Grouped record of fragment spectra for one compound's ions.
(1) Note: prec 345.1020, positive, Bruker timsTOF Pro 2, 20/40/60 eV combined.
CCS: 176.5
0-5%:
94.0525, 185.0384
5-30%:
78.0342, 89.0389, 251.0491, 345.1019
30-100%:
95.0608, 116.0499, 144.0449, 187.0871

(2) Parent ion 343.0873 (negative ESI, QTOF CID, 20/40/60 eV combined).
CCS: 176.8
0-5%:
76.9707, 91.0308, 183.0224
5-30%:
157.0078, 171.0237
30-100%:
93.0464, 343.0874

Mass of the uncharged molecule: 344.0947 from 345.1020 as [M+H]+, 344.0946 from 343.0873 as [M-H]-.
Formula	C16H16N4O3S
Fragments	from the [M-H]- precursor, 157.0078 C5H5N2O2S-; 93.0464 C5H5N2-; 91.0308 C5H3N2-
Smiles	N#CCc1cccc(C(=O)NCCS(=O)(=O)Nc2ccccn2)c1
